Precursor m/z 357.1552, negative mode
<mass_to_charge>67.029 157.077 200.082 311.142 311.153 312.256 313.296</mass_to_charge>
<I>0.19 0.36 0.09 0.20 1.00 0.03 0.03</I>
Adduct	[M+HCOO]-
Neutral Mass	312.1586
Formula	C17H20N4O2
Fragments	311.153 C17H19N4O2-; 200.082 C11H10N3O-; 157.077 C10H9N2-; 67.029 C3H3N2-
Neutral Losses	CH2O2 (formic acid from the adduct) to 311.153
Groups	amide, lactam, benzene ring, imidazole
Smiles	CC1NC(=O)CCC1NC(=O)c1ccc(Cn2ccnc2)cc1
Name	4-[(1H-imidazol-1-yl)methyl]-N-(2-methyl-6-oxopiperidin-3-yl)benzamide
Instrument	Bruker timsTOF Pro 2
Collision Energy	40 eV
Ccs	272.8
